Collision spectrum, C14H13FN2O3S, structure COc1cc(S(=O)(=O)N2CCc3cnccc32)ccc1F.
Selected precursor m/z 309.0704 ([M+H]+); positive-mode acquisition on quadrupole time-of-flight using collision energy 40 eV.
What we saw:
-----
{119.061, 1.00}
{93.058, 0.59} C6H7N+
{92.050, 0.04} C6H6N+
{309.071, 0.03} C14H14FN2O3S+
-----
